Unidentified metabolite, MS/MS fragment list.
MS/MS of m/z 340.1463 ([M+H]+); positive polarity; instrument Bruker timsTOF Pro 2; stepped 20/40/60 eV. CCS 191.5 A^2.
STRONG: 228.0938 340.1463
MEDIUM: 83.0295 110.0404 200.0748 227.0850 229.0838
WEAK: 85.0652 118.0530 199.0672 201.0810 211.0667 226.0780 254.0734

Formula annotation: C19H18FN3O2. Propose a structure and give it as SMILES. O=C(Nc1ccc(-c2nc3cc(F)ccc3[nH]2)cc1)C1CCOCC1. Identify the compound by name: N-[4-(5-fluoro-1H-1,3-benzodiazol-2-yl)phenyl]oxane-4-carboxamide.
